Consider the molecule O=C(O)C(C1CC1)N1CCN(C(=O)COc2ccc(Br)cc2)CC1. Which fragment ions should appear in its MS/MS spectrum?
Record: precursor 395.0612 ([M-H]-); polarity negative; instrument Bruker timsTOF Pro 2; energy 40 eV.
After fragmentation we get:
170.9450/100 <C6H4BrO->;183.1139/51 <C9H15N2O2->;78.9205/31 <Br->;210.9389/13 <C8H4BrO2->;239.0170/4 <C10H12BrN2->;293.0662/3 <C14H18BrN2->
